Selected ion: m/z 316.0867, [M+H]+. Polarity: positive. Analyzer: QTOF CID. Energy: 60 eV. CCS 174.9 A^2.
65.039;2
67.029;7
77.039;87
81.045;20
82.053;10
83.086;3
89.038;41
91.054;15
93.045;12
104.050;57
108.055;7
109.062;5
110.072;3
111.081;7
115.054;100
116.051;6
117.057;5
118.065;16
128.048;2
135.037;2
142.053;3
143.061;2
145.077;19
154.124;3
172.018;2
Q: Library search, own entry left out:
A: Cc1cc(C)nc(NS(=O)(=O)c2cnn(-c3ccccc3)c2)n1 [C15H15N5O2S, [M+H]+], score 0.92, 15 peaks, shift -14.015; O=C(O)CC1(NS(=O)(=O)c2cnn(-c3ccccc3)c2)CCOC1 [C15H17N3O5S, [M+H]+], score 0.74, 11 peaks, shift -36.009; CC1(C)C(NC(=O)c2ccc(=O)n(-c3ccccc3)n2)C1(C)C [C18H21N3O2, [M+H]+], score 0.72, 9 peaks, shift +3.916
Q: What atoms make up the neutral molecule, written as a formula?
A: C14H13N5O2S
Q: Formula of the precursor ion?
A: C14H14N5O2S+
Q: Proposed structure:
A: Cc1ccnc(NS(=O)(=O)c2cnn(-c3ccccc3)c2)n1
